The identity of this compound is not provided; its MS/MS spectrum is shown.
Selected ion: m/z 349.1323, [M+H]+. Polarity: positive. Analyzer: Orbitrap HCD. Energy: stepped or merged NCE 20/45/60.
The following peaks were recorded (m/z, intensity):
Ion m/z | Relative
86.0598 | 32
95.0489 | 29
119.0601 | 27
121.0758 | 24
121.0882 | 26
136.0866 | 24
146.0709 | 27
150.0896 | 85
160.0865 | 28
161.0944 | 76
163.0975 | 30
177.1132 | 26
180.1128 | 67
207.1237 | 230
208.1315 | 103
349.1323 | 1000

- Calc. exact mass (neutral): 348.1256
- State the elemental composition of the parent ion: C16H21N4O3S+
- Assignment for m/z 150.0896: C7H10N4+
- Neutral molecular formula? C16H20N4O3S
- DBE: 9
- What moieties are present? aniline nitrogen, sulfonamide, benzene ring, morpholine, pyrimidine
- Molecular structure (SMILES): Cc1cc(N2CCOCC2)nc(CNS(=O)(=O)c2ccccc2)n1
